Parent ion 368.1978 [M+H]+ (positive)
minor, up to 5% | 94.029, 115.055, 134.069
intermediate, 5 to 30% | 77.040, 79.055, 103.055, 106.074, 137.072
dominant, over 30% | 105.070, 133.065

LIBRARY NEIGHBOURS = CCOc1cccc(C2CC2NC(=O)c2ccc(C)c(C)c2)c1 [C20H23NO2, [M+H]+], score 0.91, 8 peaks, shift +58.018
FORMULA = C21H25N3O3
FRAGMENTS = 137.072 C7H9N2O+; 133.065 C9H9O+; 105.070 C8H9+; 103.055 C8H7+; 94.029 C5H4NO+; 79.055 C6H7+; 77.040 C6H5+
GROUPS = amide, benzene ring, pyridine, piperazine
NAME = 1-(3,4-dihydro-2H-1-benzopyran-4-carbonyl)-4-(6-ethoxypyridin-2-yl)piperazine
SMILES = C1CN(C(=O)C2CCOc3ccccc32)CCN1c1cccc(OCC)n1
INSTRUMENT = Bruker timsTOF Pro 2
COLLISION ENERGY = 60 eV
CCS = 184.8
